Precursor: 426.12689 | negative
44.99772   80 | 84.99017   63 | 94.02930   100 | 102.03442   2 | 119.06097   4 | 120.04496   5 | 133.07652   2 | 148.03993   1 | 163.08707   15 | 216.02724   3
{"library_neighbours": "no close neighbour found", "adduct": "[M+HCOO]-", "formula": "C18H18F3N3O3", "fragments": "163.08707 C9H11N2O-, 120.04496 C7H6NO-, 119.06097 C7H7N2-, 84.99017 CF3O-", "smiles": "O=C(NCc1ccc(OC(F)(F)F)cc1)c1cncc(N2CCOCC2)c1", "instrument": "Orbitrap ID-X", "collision_energy": "60% (normalized)"}
